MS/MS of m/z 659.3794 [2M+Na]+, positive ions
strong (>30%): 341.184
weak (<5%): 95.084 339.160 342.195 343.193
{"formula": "C18H26N2O3", "smiles": "O=C(CN1CCCC1COc1ccccc1)NCC1CCCO1", "instrument": "Bruker timsTOF Pro 2", "collision_energy": "20/40/60 eV combined", "ccs": "256.7"}
